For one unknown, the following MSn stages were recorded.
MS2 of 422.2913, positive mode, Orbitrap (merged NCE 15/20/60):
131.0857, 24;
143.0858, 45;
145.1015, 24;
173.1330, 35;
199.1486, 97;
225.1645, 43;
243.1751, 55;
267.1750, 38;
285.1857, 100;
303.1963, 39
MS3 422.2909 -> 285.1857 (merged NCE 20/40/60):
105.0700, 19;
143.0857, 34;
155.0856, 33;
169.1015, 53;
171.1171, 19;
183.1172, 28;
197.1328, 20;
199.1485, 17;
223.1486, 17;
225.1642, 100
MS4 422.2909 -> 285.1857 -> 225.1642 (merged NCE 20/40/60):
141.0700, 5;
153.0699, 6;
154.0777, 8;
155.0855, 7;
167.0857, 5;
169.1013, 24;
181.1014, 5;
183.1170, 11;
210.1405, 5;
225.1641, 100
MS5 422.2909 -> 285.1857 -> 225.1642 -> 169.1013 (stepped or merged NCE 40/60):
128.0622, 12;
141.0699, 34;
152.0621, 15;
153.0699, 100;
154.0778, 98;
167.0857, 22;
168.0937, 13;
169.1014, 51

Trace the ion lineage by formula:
C24H40NO5+ -(C5H15NO3)-> C19H25O2+ -(C2H4O2)-> C17H21+ -(C4H8)-> C13H13+
Adduct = [M+NH4]+
Formula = C24H36O5
Smiles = CCC(C)C(=O)OC1CC(C)C=C2C=CC(C)C(CCC3CC(O)CC(=O)O3)C21
Name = lovastatin
